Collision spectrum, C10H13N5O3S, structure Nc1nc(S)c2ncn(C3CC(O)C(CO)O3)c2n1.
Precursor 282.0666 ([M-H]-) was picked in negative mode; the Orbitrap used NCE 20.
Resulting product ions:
m_z: [166.0191, 192.0346, 282.0654]
relInt: [42, 4, 100]
